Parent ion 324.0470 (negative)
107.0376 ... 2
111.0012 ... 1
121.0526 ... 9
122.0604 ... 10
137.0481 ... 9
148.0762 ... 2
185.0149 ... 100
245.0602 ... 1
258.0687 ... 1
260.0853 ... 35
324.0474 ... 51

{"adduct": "[M-H]-", "formula": "C15H16ClNO3S", "precursor_ion": "C15H15ClNO3S-", "fragments": "122.0604 C7H8NO-; 121.0526 C7H7NO-", "smiles": "c1cc(Cl)ccc1C(C)S(=O)(=O)Cc1ccn(C)c(=O)c1", "instrument": "Bruker timsTOF Pro 2", "collision_energy": "stepped 20/40/60 eV", "ccs": "171.8"}
